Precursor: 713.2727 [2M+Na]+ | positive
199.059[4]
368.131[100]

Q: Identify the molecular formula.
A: C14H18F3N5O2
Q: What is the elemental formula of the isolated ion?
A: C28H36F6N10NaO4+
Q: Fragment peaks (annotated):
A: 199.059 C8H8N4NaO+
Q: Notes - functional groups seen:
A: alcohol; nitrile; urea; piperidine; pyrazole; trifluoromethyl
Q: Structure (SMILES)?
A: n1(C(C)C)cc(C#N)c(NC(=O)N2CCC(O)(C(F)(F)F)CC2)n1
Q: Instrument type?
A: Bruker timsTOF Pro 2
Q: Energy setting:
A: 40 eV
Q: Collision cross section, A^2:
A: 261.6
